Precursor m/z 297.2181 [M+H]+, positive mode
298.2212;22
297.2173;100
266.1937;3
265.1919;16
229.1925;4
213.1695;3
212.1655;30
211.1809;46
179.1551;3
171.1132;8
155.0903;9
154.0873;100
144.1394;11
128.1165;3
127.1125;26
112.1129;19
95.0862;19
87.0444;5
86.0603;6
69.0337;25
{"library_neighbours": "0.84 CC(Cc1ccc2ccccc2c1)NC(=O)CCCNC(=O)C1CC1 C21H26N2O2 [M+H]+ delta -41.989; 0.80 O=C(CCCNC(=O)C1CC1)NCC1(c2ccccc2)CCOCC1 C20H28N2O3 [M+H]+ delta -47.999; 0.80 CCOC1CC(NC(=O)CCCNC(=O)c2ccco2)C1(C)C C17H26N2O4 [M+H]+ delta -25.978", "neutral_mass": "296.2100", "formula": "C16H28N2O3", "rdbe": "4", "name": "4-(cyclopropylformamido)-N-(3-methoxy-2,2,3-trimethylcyclobutyl)butanamide", "smiles": "COC1(C)CC(NC(=O)CCCNC(=O)C2CC2)C1(C)C", "instrument": "Bruker timsTOF Pro 2", "collision_energy": "20 eV", "ccs": "179.6"}
